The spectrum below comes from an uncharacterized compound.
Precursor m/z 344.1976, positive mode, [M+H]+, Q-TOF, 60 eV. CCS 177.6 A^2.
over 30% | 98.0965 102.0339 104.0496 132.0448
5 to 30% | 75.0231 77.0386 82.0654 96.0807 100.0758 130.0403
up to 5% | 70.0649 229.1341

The [M+H]+ assignment implies a neutral mass of 344.1976 - 1.0073 = 343.1903 Da.
Taking C19H25N3O3 from the 40 candidates at 10 ppm (+2.1 ppm error, RDBE 9).
Interpretation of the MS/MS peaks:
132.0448 C8H6NO+, loss of C11H20N2O2
104.0496 C7H6N+, loss of C12H20N2O3
102.0339 C7H4N+, loss of C12H22N2O3
100.0758 C5H10NO+, loss of C14H16N2O2; methylene-morpholinium
98.0965 C6H12N+, loss of C13H14N2O3
82.0654 C5H8N+, loss of C14H18N2O3
77.0386 C6H5+, loss of C13H21N3O3; phenyl
Here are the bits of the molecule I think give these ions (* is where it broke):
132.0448 *COc1cccc(C#N)c1
104.0496 *c1cccc(C#N)c1
102.0339 *c1cccc(C#N)c1
100.0758 *CN1CCOCC1
What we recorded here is 3-(2-{4-[(morpholin-4-yl)methyl]piperidin-1-yl}-2-oxoethoxy)benzonitrile, with formula C19H25N3O3 and SMILES N#Cc1cccc(OCC(=O)N2CCC(CN3CCOCC3)CC2)c1.
